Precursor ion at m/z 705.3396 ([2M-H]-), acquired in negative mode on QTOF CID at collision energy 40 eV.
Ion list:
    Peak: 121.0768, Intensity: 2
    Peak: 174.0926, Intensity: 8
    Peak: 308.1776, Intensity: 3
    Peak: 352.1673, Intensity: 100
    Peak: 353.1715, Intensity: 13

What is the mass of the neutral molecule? 353.1739. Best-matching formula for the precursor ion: C40H45N6O6-. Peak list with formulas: 352.1673 C20H22N3O3-, 308.1776 C19H22N3O-, 174.0926 C11H12NO-. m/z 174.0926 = C11H12NO-. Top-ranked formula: C20H23N3O3. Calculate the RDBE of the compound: 11. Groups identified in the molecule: carboxylic acid; amide; benzene ring; pyrrolidine; imidazole. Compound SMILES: c1ncn(C)c1C1CN(C(=O)C2CC(c3ccccc3)C2)CC1C(=O)O.
